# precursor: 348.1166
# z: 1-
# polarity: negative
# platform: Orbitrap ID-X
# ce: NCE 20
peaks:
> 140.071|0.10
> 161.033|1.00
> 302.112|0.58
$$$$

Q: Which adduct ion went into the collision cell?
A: [M+HCOO]-
Q: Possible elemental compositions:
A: C10H17N5O6 (+1.7 ppm), C8H19F2N5O3S (+2.4 ppm), C13H16F3N3O2 (-3.5 ppm), C11H15F6N3 (+4.6 ppm), C8H22FN5O2S2 (-4.9 ppm); 17 CHNOPSFCl formulas within 5 ppm
Q: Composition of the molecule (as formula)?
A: C13H16F3N3O2
Q: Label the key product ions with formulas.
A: 302.112 C13H15F3N3O2-; 161.033 C6H4F3N2-; 140.071 C7H10NO2-
Q: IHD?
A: 6
Q: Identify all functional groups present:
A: alcohol, urea, pyridine, trifluoromethyl
Q: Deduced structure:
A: C1(CO)(NC(=O)Nc2ccc(C(F)(F)F)nc2)CCCC1
Q: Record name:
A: 3-[1-(hydroxymethyl)cyclopentyl]-1-[6-(trifluoromethyl)pyridin-3-yl]urea
